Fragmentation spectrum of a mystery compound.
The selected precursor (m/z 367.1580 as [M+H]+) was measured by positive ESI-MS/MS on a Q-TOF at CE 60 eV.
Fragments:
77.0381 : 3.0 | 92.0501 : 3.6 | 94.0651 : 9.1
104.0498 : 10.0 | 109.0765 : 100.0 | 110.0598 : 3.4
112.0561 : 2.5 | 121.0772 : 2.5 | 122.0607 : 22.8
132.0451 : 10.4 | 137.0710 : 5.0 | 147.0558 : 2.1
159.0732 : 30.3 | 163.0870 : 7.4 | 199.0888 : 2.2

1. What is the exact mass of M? 366.1503
2. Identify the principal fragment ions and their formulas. 163.0870 C9H11N2O+, 159.0732 C7H9F2N2+, 137.0710 C7H9N2O+, 110.0598 C6H8NO+, 109.0765 C6H9N2+, 104.0498 C7H6N+, 94.0651 C6H8N+, 77.0381 C6H5+
3. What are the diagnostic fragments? 77.0381 = phenyl
4. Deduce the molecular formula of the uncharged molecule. C17H20F2N4O3
5. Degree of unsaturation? 9
6. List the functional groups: amide; benzene ring; pyrazole
7. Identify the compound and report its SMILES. CNC(=O)COc1cccc(NC(=O)Cc2c(C)nn(C(F)F)c2C)c1
